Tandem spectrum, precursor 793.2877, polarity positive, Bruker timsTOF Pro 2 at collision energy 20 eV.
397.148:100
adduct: [2M+H]+
formula: C21H18F2N4O2
rdbe: 14
